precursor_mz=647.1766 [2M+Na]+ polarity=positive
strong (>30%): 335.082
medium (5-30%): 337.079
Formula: C17H16N2O2S. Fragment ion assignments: 335.082 C17H16N2NaO2S+. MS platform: Bruker timsTOF Pro 2. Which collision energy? 60 eV. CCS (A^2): 236.1.
